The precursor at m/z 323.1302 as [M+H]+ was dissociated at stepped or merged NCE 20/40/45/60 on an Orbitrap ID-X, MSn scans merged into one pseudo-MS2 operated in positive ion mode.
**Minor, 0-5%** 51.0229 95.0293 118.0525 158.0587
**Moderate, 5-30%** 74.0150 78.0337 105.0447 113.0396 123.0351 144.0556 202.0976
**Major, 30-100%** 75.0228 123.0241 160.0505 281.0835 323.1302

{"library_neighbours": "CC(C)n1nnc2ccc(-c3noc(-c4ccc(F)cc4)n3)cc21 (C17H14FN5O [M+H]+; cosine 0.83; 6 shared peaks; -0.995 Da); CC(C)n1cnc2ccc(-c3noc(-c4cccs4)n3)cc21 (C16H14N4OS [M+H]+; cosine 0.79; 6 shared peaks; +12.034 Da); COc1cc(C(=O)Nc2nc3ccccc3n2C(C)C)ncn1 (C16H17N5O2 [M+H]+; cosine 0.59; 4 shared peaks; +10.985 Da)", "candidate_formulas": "C18H15FN4O (-0.2 ppm), C20H19ClN2 (-2.3 ppm), C15H16F2N4O2 (-3.8 ppm); 26 CHNOPSFCl formulas within 5 ppm", "formula": "C18H15FN4O", "fragments": "281.0835 C15H10FN4O+, 158.0587 C8H6N4+, 118.0525 C7H6N2+, 95.0293 C6H4F+, 75.0228 C6H3+", "neutral_losses": "C3H6 (propene) to 281.0835", "rdbe": "13", "smiles": "CCCn1cnc2ccc(-c3noc(-c4ccccc4F)n3)cc21", "name": "6-[5-(2-FLUOROPHENYL)-1,2,4-OXADIAZOL-3-YL]-1-PROPYL-1H-1,3-BENZODIAZOLE"}
